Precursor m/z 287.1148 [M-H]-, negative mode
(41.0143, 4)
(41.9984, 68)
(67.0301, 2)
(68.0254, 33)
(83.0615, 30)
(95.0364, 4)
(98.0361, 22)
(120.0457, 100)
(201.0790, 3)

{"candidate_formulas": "C14H16N4O3 (-0.6 ppm), C8H17N8O2P (+3.0 ppm), C8H22Cl2N6O (-4.0 ppm), C13H20O7 (+4.1 ppm); 16 CHNOPSFCl formulas within 5 ppm", "formula": "C14H16N4O3", "groups": "carboxylic acid, amide, benzene ring", "smiles": "CC(C)n1ncnc1CNC(=O)c1cccc(C(=O)O)c1", "instrument": "Orbitrap ID-X", "collision_energy": "60% (normalized)"}
